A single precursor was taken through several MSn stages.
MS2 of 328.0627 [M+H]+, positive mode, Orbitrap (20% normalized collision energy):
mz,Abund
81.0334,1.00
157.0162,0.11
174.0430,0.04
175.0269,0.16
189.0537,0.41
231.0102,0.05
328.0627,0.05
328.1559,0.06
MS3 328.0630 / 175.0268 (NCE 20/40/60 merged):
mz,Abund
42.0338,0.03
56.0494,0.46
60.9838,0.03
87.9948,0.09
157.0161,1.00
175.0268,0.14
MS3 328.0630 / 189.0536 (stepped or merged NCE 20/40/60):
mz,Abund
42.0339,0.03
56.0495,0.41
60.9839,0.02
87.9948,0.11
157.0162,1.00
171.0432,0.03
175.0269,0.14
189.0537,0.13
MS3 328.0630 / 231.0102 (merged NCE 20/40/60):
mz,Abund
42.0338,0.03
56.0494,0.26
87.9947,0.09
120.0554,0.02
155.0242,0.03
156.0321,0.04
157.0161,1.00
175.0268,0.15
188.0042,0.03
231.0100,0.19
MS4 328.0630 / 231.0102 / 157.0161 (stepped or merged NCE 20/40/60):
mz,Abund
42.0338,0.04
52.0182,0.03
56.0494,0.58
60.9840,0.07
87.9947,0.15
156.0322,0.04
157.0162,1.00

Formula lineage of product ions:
C12H15ClN5O2S+, minus C6H5NOS gives C6H10ClN4O+
C12H15ClN5O2S+, minus C5H7NO gives C7H8ClN4OS+, minus CH2N2S gives C6H6ClN2O+
Give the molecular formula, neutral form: C12H14ClN5O2S
What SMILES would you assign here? Cc1c(Cl)c(C(=O)NNC(=S)NCc2ccco2)nn1C
